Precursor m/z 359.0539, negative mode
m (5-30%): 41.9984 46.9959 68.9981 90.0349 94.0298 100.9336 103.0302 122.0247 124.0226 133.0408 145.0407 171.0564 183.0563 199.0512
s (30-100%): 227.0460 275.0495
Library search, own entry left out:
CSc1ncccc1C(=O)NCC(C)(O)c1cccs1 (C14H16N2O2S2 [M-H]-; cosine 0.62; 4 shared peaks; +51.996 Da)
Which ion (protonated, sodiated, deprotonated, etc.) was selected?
[M-H]-
Candidate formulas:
C12H17ClF3N2O3P (-1.6 ppm), C17H16N2O3S2 (+2.6 ppm), C11H18F2N2O5S2 (-3.7 ppm); 71 CHNOPSFCl formulas within 5 ppm
Write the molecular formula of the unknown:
C17H16N2O3S2
Assigned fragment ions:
275.0495 C13H11N2O3S-; 227.0460 C12H7N2O3-; 199.0512 C11H7N2O2-; 133.0408 C7H5N2O-; 103.0302 C6H3N2-; 94.0298 C5H4NO-; 46.9959 CH3S-; 41.9984 CNO-
Any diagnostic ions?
41.9984 = cyanate
Functional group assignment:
amide, alcohol, thioether, pyridine, furan, thiophene
Connectivity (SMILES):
CSc1ncccc1C(=O)NCC(O)(c1ccoc1)c1cccs1
Instrument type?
Orbitrap ID-X, MSn scans merged into one pseudo-MS2
Energy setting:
merged NCE 15/20/40/60
